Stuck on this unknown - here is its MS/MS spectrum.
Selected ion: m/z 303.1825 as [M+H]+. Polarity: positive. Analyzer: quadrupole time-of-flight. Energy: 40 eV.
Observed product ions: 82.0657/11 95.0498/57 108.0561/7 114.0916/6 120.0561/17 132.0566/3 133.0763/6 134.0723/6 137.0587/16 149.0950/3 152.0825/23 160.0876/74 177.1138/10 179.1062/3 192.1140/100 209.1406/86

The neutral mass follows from [M+H]+ as 303.1825 - 1.0073 = 302.1752 Da.
We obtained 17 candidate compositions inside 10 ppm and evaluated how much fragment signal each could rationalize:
C14H27N2O3P -2.3 ppm, 99%
C15H27ClN2O2 -2.9 ppm, 93%
C16H22N4O2 +3.1 ppm, 100%
C9H19FN10O +8.2 ppm, 83%
Note: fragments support C16H22N4O2 best. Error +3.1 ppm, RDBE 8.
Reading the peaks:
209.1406 C10H17N4O+, loss of C6H6O
192.1140 C10H14N3O+, loss of C6H9NO
160.0876 C9H10N3+, loss of C7H13NO2
152.0825 C7H10N3O+, loss of C9H13NO
95.0498 C6H7O+, loss of C10H16N4O
Assign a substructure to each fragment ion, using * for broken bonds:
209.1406 *NCC1CC(OC)CN1c1ccncn1
192.1140 *CC1CC(OC)CN1c1ccncn1
160.0876 *CC1CC(*)CN1c1ccncn1
152.0825 *C(CN(*)c1ccncn1)OC
The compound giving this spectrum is 2-cyclobutylidene-N-{[(2R,4R)-4-methoxy-1-(pyrimidin-4-yl)pyrrolidin-2-yl]methyl}acetamide, C16H22N4O2, SMILES COC1CC(CNC(=O)C=C2CCC2)N(c2ccncn2)C1.
